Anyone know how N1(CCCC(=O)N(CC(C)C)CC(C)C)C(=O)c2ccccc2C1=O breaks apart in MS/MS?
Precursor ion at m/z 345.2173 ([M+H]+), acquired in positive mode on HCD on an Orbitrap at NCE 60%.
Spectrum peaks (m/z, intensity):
- Abundant (over 30%): 160.0391 [C9H6NO2+] 188.0706 [C11H10NO2+]
- Less abundant (5 to 30%): 57.0697 [C4H9+] 74.0961 [C4H12N+] 86.0597 [C4H8NO+] 130.0285 [C8H4NO+] 130.1588 [C8H20N+] 142.1224 [C8H16NO+] 148.0391 [C8H6NO2+] 198.1853 [C12H24NO+]
- Low abundance (up to 5%): 41.0385 [C3H5+] 69.0332 [C4H5O+] 108.0443 172.0756 [C11H10NO+] 216.0657 [C12H10NO3+]
